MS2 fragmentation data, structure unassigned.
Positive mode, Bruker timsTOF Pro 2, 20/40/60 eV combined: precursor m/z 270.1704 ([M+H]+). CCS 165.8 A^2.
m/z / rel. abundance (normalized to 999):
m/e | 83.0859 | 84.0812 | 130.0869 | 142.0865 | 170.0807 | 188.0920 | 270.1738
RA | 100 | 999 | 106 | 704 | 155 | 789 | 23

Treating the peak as [M+H]+ leaves a neutral of 270.1704 - 1.0073 = 269.1631 Da.
A 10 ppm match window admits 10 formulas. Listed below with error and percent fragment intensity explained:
C7H23N7O2S -1.0 ppm, 75%
C14H23NO4 +1.5 ppm, 100%
C8H24N5O3P +5.4 ppm, 75%
The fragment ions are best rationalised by C14H23NO4 (delta +1.5 ppm, RDBE 4).
Sub-formulas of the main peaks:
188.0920 C8H14NO4+, loss of C6H10
170.0807 C8H12NO3+, loss of C6H12O
142.0865 C7H12NO2+, loss of C7H12O2
130.0869 C6H12NO2+, loss of C8H12O2
84.0812 C5H10N+, loss of C9H14O4; tetrahydropyridinium (piperidine type)
83.0859 C6H11+, loss of C8H13NO4
Bond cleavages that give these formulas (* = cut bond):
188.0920 *OCC(=O)N1CCCCC1C(=O)O
170.0807 *CC(=O)N1CCCCC1C(=O)O
142.0865 *OCC(=O)N1CCCCC1*
130.0869 *N1CCCCC1C(=O)O
We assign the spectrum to 1-[2-(cyclohexyloxy)acetyl]piperidine-2-carboxylic acid, formula C14H23NO4, SMILES C1CCC(OCC(=O)N2CCCCC2C(=O)O)CC1.
